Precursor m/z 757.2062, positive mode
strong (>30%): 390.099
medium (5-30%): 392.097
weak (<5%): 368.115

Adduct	[2M+Na]+
Formula	C20H18ClN3O2
Instrument	Bruker timsTOF Pro 2
Collision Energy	20/40/60 eV combined
Ccs	260.3
